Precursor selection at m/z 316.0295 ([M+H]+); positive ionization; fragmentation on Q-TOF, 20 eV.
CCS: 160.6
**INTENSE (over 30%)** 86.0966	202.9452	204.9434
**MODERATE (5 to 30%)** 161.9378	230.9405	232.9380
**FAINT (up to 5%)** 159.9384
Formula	C11H14BrN3O3
Smiles	N(CC)(C(=O)Cn1cc(Br)c(=O)[nH]c1=O)C1CC1
